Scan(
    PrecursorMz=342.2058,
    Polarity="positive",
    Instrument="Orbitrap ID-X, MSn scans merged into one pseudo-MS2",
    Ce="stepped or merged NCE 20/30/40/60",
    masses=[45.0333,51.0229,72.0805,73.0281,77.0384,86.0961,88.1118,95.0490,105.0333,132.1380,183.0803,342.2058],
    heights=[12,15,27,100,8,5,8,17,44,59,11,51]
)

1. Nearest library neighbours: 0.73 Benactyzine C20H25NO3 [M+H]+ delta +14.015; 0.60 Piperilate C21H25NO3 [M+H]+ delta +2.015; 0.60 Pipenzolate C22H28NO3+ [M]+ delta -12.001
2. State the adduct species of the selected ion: [M]+
3. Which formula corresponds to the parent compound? C21H28NO3+
4. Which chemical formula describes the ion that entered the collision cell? C21H28NO3+
5. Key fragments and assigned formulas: 132.1380 C7H18NO+, 105.0333 C7H5O+, 73.0281 C3H5O2+
6. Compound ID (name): Methylbenactyzium
7. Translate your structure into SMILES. CC[N+](C)(CC)CCOC(=O)C(O)(c1ccccc1)c1ccccc1
